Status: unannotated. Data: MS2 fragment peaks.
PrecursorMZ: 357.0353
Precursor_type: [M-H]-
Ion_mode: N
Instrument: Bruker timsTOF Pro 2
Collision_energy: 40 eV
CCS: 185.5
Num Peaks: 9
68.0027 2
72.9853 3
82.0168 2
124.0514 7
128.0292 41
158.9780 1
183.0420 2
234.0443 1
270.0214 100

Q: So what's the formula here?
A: C14H16Cl2N4OS
Q: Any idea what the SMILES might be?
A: CCc1nnc(NC(=O)CN(C)Cc2ccc(Cl)cc2Cl)s1
